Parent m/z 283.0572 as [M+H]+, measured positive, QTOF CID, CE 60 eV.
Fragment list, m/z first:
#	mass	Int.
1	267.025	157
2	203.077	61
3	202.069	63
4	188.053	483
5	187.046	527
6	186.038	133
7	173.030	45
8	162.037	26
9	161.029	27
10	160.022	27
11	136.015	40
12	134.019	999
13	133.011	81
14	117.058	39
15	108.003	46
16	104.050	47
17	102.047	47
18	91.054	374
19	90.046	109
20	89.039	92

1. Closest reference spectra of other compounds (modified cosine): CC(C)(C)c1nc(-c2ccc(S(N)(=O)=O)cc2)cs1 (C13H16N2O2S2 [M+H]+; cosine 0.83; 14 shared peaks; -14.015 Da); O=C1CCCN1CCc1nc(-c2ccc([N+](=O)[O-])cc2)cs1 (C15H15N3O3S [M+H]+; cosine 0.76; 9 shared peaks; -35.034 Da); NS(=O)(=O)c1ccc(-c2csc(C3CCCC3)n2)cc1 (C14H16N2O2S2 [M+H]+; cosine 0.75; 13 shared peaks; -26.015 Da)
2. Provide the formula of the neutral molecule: C12H14N2O2S2
3. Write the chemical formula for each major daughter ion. 267.025 C11H11N2O2S2+; 188.053 C11H10NS+; 187.046 C11H9NS+
4. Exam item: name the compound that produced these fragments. 4-[2-(propan-2-yl)-1,3-thiazol-4-yl]benzene-1-sulfonamide
5. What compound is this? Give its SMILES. CC(C)c1nc(-c2ccc(S(N)(=O)=O)cc2)cs1
